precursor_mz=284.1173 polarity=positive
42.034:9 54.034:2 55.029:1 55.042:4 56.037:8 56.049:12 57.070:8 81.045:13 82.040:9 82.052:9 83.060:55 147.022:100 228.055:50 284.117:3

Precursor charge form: [M+H]+
Determine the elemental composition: C11H17N5O2S
Identify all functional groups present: sulfonamide; pyrazole
Structural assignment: Cn1nccc1S(=O)(=O)Nc1cnn(C(C)(C)C)c1
Instrument: Orbitrap ID-X, MSn scans merged into one pseudo-MS2
Which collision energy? NCE 15/20/40/60 merged
